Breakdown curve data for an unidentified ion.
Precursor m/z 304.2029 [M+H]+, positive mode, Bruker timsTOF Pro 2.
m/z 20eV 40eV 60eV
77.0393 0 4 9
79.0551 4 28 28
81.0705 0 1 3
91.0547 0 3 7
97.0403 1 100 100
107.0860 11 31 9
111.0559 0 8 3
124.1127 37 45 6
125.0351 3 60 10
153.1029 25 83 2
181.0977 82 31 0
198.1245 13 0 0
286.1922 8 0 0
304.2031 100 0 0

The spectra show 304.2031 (C17H26N3O2+) as the strongest signal at low energy, with 97.0403 (C4H5N2O+) taking its place at high energy.
Q: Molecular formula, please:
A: C17H25N3O2
Q: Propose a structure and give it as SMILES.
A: C1(NC(=O)Cc2cc(=O)n(CC(C)C)[nH]2)C2C3CCC(C3)C12
